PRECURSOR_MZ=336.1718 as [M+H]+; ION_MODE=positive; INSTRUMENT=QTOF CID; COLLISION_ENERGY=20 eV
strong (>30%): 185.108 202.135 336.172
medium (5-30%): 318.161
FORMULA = C20H21N3O2
FRAGMENTS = 318.161 C20H20N3O+; 202.135 C12H16N3+; 185.108 C12H13N2+
SMILES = Cc1cc(C)n(-c2ccccc2CNC(=O)Cc2ccccc2O)n1
